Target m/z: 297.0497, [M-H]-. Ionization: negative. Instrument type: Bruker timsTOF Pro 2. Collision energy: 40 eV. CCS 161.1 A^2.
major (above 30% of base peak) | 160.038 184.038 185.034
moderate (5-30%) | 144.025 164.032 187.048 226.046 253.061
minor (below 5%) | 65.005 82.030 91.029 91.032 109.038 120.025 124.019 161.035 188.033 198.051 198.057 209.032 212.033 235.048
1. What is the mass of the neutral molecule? 298.0565
2. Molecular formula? C13H9F3N2O3
3. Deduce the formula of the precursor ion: C13H8F3N2O3-
4. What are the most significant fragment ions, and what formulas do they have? 253.061 C12H8F3N2O-, 235.048 C12H6F3N2-, 209.032 C10H4F3N2-
5. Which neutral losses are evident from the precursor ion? CO2 (carbon dioxide) to 253.061
6. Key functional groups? carboxylic acid, benzene ring, trifluoromethyl
7. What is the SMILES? Cc1cc(=O)c(C(=O)O)nn1-c1cccc(C(F)(F)F)c1
